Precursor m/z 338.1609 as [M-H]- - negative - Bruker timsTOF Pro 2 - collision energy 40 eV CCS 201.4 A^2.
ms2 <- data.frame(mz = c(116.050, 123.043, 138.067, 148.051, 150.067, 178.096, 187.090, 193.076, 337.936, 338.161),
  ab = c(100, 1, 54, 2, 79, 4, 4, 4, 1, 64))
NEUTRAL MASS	339.1695
PRECURSOR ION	C18H20N5O2-
FRAGMENTS	193.076 C13H9N2-, 150.067 C7H8N3O-, 138.067 C6H8N3O-, 116.050 C8H6N-
FORMULA	C18H21N5O2
RDBE	11
GROUPS	amide; benzene ring; indole; piperidine
SMILES	CCn1c(C(=O)N2CCC(c3nc(=O)[nH][nH]3)CC2)cc2ccccc21
